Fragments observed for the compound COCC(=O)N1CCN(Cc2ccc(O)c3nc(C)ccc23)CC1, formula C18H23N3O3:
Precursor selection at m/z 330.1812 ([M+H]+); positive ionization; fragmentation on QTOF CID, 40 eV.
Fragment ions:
83.0600	35
84.0682	53
92.0498	54
97.0761	108
120.0449	60
131.0734	21
146.0971	53
156.0804	75
157.0973	69
159.0675	101
160.0757	29
172.0763	362
174.0917	999
